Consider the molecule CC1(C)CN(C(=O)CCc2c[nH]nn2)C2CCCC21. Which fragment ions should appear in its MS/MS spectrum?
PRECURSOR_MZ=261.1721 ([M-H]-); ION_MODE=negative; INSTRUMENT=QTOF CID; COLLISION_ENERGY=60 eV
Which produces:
68.027 93 C2H2N3-
81.033 999 C5H5O-
94.030 894
94.041 669 C4H4N3-
112.076 102 C6H10NO-
122.037 235 C5H4N3O-
180.138 178 C11H18NO-
CCS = 163.6
